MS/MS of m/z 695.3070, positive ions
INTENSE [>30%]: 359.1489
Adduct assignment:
[2M+Na]+
What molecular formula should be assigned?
C19H20N4O2
Which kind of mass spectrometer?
Bruker timsTOF Pro 2
CE:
60 eV
Collision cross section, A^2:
249.9
